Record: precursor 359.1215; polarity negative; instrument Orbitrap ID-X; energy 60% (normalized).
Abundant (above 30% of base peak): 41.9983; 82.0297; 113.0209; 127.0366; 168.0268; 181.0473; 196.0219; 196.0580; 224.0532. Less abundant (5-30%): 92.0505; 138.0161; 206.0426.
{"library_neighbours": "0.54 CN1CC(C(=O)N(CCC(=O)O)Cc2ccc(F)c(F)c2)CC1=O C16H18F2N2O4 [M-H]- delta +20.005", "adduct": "[M-H]-", "formula": "C19H18F2N2O3", "diagnostic_ions": "41.9983 = cyanate", "smiles": "O(C)c1ccc(N2CC(C(=O)NCc3cc(F)cc(F)c3)CC2=O)cc1", "name": "N-[(3,5-difluorophenyl)methyl]-1-(4-methoxyphenyl)-5-oxopyrrolidine-3-carboxamide"}
